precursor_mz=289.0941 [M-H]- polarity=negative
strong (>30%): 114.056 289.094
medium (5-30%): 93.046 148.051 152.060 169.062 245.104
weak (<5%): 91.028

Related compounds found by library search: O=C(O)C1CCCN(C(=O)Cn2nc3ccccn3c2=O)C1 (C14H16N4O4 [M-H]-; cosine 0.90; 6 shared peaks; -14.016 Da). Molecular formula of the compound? C13H14N4O4. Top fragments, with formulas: 245.104 C12H13N4O2-; 148.051 C7H6N3O-; 114.056 C5H8NO2-. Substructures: carboxylic acid, amide, pyridine, pyrrolidine. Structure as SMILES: O=C(O)C1CCN(C(=O)Cn2nc3ccccn3c2=O)C1. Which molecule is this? 1-(2-{3-oxo-2H,3H-[1,2,4]triazolo[4,3-a]pyridin-2-yl}acetyl)pyrrolidine-3-carboxylic acid. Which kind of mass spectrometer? Bruker timsTOF Pro 2. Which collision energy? 20 eV. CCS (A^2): 176.4.
